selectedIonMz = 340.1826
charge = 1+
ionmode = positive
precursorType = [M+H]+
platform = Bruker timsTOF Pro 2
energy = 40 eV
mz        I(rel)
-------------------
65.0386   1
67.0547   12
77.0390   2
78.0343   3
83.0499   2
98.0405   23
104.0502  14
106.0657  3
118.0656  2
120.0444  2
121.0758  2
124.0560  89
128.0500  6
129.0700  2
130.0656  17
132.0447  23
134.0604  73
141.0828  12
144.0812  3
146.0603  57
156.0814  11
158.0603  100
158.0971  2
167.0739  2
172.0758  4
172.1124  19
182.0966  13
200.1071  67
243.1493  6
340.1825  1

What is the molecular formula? C20H22FN3O. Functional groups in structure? lactam; secondary amine; benzene ring; pyridine; aryl fluoride. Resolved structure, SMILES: O=C1Nc2ccccc2C12CCC(NC(C)c1ccncc1F)CC2.
